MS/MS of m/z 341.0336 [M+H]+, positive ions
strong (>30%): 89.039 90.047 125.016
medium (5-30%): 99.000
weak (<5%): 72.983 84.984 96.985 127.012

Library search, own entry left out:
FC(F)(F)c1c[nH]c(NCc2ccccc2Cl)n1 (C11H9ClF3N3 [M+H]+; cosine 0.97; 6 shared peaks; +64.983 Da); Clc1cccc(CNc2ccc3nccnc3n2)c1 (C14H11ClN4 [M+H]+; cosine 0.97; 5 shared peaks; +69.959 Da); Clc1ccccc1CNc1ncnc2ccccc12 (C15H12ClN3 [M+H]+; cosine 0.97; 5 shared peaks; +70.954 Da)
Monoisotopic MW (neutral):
340.0260
Candidate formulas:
C12H12ClF3N2O2S (+0.9 ppm), C9H14Cl2N6O2S (-3.8 ppm), C22H9ClO2 (-8.2 ppm); 130 CHNOPSFCl formulas within 10 ppm
Q: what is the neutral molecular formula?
C12H12ClF3N2O2S
Calculate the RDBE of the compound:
6
Best-matching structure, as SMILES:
Cc1ccc(Cl)c(S(=O)(=O)N(CCC#N)CC(F)(F)F)c1
Instrument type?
Bruker timsTOF Pro 2
Energy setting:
60 eV
CCS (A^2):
159.8
